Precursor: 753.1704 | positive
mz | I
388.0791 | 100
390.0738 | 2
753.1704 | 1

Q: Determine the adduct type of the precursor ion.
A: [2M+Na]+
Q: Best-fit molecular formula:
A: C18H17F2NO3S
Q: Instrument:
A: Bruker timsTOF Pro 2
Q: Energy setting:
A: 20 eV
Q: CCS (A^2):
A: 263.8
